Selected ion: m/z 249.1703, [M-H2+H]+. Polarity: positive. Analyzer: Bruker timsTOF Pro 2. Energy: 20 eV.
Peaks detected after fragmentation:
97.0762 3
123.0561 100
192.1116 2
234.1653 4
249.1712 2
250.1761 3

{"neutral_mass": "250.1794", "candidate_formulas": "C12H26O5 (+2.6 ppm), C13H22N4O (-2.7 ppm), C10H23FN4O2 (-7.3 ppm), C13H27FOS (+8.0 ppm), C11H27N2O2P (-9.4 ppm)", "formula": "C13H22N4O", "fragments": "123.0561 C6H7N2O+", "smiles": "CCCN(C(=O)c1cnn(C)c1C)C1CCNC1"}
